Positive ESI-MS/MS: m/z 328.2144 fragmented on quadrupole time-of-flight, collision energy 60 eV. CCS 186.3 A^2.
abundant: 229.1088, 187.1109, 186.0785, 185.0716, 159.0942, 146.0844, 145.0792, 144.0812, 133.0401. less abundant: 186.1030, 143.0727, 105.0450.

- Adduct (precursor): [M+H]+
- Write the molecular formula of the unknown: C18H25N5O
- Which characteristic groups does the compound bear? urea, pyridine, piperidine, pyrazole
- Annotation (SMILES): Cc1cc(C)n(-c2ccc(CNC(=O)N3CCCCC3C)cn2)n1
- What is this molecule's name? N-{[6-(3,5-dimethyl-1H-pyrazol-1-yl)pyridin-3-yl]methyl}-2-methylpiperidine-1-carboxamide
